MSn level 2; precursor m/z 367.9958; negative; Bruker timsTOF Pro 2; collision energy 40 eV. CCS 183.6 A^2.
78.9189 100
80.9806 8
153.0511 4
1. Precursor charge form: [M-H]-
2. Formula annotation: C15H16BrNO3S
3. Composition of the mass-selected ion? C15H15BrNO3S-
4. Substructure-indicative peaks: 78.9189 = bromide
5. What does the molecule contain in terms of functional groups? amide; methoxy; benzene ring; thiophene; aryl bromide
6. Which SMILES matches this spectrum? CCOc1ccc(CNC(=O)c2csc(Br)c2)cc1OC
